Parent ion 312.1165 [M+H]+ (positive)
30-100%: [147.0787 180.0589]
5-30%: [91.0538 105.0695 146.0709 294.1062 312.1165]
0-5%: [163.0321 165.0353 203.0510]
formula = C17H17N3OS
fragments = 294.1062 C17H16N3S+; 180.0589 C8H10N3S+; 105.0695 C8H9+
diagnostic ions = 91.0538 = benzyl/tropylium
name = N-[2-METHYL-5-(1H-PYRAZOL-5-YL)THIOPHEN-3-YL]-3-PHENYLPROPANAMIDE
smiles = Cc1sc(-c2ccn[nH]2)cc1NC(=O)CCc1ccccc1
instrument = Orbitrap ID-X
collision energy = NCE 15/20/30/60 merged
